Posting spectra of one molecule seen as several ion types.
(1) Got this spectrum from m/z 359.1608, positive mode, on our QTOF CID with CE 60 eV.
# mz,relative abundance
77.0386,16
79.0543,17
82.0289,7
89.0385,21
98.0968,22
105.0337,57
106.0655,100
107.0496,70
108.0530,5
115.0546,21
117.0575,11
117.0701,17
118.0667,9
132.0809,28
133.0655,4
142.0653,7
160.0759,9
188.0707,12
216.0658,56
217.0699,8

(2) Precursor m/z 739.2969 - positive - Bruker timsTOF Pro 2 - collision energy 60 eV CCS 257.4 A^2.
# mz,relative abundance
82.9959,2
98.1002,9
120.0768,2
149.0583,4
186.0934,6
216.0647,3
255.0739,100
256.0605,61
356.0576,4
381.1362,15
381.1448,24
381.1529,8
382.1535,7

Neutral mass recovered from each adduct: 358.1535 from 359.1608 as [M+H]+, 358.1538 from 739.2969 as [2M+Na]+.
FORMULA: C19H22N2O5
FRAGMENTS: from the [2M+Na]+ precursor, 256.0605 C14H10NO4+; 255.0739 C12H12N2NaO3+; 149.0583 C7H10NaO2+
SMILES: O=C(NC1(C(=O)O)CCCCC1)c1ccc(CN2C(=O)CCC2=O)cc1
